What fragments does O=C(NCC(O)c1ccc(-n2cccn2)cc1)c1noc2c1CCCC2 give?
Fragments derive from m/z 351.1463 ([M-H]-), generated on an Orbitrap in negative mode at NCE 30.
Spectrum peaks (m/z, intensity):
# +++ [30-100%]
122.060
# ++ [5-30%]
41.998 [CNO-] 66.034 200.082
